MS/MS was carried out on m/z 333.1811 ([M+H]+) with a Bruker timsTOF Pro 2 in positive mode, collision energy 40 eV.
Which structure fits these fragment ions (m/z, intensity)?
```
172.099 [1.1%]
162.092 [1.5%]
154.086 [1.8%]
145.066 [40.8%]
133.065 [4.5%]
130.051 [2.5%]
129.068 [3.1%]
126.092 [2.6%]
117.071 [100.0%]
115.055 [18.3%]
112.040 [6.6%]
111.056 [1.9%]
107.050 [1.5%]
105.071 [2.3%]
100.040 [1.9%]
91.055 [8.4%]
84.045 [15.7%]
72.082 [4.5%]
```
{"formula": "C18H24N2O4", "smiles": "CC(C)N1CC(C(=O)NCC(Cc2ccccc2)C(=O)O)CC1=O", "name": "2-benzyl-3-{[5-oxo-1-(propan-2-yl)pyrrolidin-3-yl]formamido}propanoic acid"}
